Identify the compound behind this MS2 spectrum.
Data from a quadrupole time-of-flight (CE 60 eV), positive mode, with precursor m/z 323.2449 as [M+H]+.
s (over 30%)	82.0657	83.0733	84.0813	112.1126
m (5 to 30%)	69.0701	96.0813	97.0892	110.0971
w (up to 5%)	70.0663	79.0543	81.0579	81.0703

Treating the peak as [M+H]+ leaves a neutral of 323.2449 - 1.0073 = 322.2376 Da.
Accurate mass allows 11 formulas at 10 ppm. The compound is C17H30N4O2 (+2.3 ppm, 5 rings plus double bonds).
How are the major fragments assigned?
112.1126 C7H14N+, loss of C10H17N3O2
110.0971 C7H12N+, loss of C10H19N3O2
96.0813 C6H10N+, loss of C11H21N3O2
84.0813 C5H10N+, loss of C12H21N3O2; tetrahydropyridinium (piperidine type)
83.0733 C5H9N+, loss of C12H22N3O2
82.0657 C5H8N+, loss of C12H23N3O2
69.0701 C5H9+, loss of C12H22N4O2
These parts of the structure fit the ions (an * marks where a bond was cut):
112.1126 *C1CCN(C)CC1C
110.0971 *C1CCN(C)CC1C
84.0813 *CN(C)CC(*)C
83.0733 *CN(C)CC(*)C
Best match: 3-(3-tert-butyl-1,2,4-oxadiazol-5-yl)-N-(1,3-dimethylpiperidin-4-yl)-N-methylpropanamide (C17H30N4O2), SMILES CC1CN(C)CCC1N(C)C(=O)CCc1nc(C(C)(C)C)no1
